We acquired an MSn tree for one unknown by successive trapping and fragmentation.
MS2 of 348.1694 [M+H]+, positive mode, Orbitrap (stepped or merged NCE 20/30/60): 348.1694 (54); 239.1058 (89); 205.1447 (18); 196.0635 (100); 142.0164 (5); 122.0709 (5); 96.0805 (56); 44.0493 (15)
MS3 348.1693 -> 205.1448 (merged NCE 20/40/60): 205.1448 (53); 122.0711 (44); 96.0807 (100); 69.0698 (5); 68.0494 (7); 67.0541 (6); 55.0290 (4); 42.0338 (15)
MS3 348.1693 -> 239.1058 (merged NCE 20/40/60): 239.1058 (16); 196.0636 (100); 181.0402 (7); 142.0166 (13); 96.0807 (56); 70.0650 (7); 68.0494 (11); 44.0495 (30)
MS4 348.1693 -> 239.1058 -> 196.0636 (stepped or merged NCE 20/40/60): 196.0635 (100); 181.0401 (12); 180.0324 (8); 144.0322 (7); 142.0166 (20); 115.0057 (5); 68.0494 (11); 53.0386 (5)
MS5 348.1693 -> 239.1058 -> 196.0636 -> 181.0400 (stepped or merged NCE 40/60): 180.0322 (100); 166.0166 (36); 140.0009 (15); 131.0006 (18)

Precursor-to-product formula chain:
C16H23ClN7+ -(C5H6ClN3)-> C11H17N4+
C16H23ClN7+ -(C5H7N3)-> C11H16ClN4+ -(C2H5N)-> C9H11ClN3+ -(CH3)-> C8H8ClN3+
Proposed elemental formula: C16H22ClN7. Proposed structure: CN(c1ncc(Cl)cn1)C1CCN(Cc2nnc3n2CCC3)CC1.
